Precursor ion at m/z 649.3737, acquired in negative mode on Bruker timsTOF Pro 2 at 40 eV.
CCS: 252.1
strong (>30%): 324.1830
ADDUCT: [2M-H]-
FORMULA: C18H23N5O
FRAGMENTS: 324.1830 C18H22N5O-
